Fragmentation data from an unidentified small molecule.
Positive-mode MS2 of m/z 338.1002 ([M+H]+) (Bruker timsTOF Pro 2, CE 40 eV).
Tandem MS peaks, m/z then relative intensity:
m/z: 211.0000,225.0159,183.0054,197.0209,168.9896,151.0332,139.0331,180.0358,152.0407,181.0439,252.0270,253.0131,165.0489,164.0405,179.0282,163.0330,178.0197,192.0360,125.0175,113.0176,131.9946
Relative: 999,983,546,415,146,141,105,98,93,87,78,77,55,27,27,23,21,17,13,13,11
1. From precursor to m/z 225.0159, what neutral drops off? C6H11NO
2. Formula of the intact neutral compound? C15H19N3O2S2
3. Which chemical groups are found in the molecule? amide; thioether; thiazole; pyrimidine
4. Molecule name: N-cyclopentyl-2-[({3-methyl-5-oxo-5H-[1,3]thiazolo[3,2-a]pyrimidin-7-yl}methyl)sulfanyl]acetamide
5. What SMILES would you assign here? Cc1csc2nc(CSCC(=O)NC3CCCC3)cc(=O)n12
